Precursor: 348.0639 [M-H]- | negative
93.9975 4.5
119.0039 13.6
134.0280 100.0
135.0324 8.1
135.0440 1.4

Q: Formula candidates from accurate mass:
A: C13H14F3N3O3S (+1.1 ppm), C16H16FN3OS2 (-2.0 ppm), C12H16ClF4NO4 (+2.2 ppm), C18H11F4NO2 (-4.1 ppm), C13H20ClN3O2S2 (+7.5 ppm); 104 CHNOPSFCl formulas within 10 ppm
Q: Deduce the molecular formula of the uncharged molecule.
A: C13H14F3N3O3S
Q: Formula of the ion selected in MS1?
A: C13H13F3N3O3S-
Q: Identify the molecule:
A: N-(2-{3-[3-(trifluoromethyl)phenyl]-1,2,4-oxadiazol-5-yl}propan-2-yl)methanesulfonamide
Q: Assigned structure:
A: CC(C)(NS(C)(=O)=O)c1nc(-c2cccc(C(F)(F)F)c2)no1
Q: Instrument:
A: Bruker timsTOF Pro 2
Q: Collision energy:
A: 40 eV
Q: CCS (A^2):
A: 188.3
